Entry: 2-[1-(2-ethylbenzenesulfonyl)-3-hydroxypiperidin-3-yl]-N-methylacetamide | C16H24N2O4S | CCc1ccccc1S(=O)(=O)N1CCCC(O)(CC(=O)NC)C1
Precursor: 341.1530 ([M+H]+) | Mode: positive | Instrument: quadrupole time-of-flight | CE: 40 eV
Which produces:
FAINT (0-5%): 81.0707 [C6H9+] / 94.0661 [C6H8N+] / 122.0609 [C7H8NO+] / 138.0911 [C8H12NO+]
MODERATE (5-30%): 77.0392 [C6H5+] / 79.0552 [C6H7+] / 96.0815 [C6H10N+] / 103.0550 [C8H7+] / 126.0919 [C7H12NO+] / 169.0326 [C8H9O2S+] / 264.1060 [C14H18NO2S+]
INTENSE (30-100%): 105.0708 [C8H9+]
CCS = 173.2
